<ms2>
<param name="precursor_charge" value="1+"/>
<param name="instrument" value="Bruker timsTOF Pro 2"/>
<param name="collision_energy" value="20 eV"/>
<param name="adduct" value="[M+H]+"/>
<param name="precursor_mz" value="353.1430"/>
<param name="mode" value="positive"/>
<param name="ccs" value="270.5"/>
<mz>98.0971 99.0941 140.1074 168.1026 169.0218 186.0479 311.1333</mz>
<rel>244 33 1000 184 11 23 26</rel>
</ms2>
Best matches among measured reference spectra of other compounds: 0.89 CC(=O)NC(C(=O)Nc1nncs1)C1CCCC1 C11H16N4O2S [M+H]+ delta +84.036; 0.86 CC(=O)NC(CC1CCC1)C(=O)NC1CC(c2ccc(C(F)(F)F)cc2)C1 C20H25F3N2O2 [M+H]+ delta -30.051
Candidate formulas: C18H22ClFN2O2 (+1.0 ppm), C19H17FN4O2 (+6.2 ppm), C13H22F2N4O3S (-6.7 ppm), C10H23F3N4O4S (-9.9 ppm); 76 CHNOPSFCl formulas within 10 ppm
Composition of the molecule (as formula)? C18H22ClFN2O2
So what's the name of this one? (2R)-N-[(1R,2S)-2-(4-chloro-3-fluorophenyl)cyclopropyl]-3-cyclobutyl-2-acetamidopropanamide
Write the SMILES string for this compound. CC(=O)NC(CC1CCC1)C(=O)NC1CC1c1ccc(Cl)c(F)c1
